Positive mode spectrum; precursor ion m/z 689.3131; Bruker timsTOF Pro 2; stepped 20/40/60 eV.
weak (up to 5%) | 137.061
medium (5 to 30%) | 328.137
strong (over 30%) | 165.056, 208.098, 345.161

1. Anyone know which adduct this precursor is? [2M+H]+
2. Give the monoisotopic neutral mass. 344.1536
3. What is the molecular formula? C19H21FN2O3
4. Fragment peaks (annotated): 345.161 C19H22FN2O3+
5. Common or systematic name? 1-(3,5-dimethoxybenzoyl)-2-(3-fluorophenyl)piperazine
6. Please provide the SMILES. COc1cc(OC)cc(C(=O)N2CCNCC2c2cccc(F)c2)c1
